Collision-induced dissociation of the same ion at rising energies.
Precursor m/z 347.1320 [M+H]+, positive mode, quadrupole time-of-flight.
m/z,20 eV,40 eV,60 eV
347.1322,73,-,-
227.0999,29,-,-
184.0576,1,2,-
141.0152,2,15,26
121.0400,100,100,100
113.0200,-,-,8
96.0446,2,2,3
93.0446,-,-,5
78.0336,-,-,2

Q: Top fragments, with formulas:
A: 227.0999 C11H13F2N2O+; 141.0152 C7H3F2O+; 121.0400 C6H5N2O+
Q: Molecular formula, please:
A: C17H16F2N4O2
Q: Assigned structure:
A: O=C(Nc1ccncc1)N1CCN(C(=O)c2ccc(F)cc2F)CC1
